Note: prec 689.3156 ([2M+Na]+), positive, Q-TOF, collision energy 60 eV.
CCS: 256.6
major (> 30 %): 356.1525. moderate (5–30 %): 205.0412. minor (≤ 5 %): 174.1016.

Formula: C16H23N5OS
Precursor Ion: C32H46N10NaO2S2+
Fragments: 356.1525 C16H23N5NaOS+; 205.0412 C8H10N2NaOS+
Rdbe: 8
Groups: urea; pyrrolidine; pyrazole; thiazole
Smiles: C(=O)(NCC(C)c1ncc(C)s1)N1CCC(c2cnn(C)c2)C1
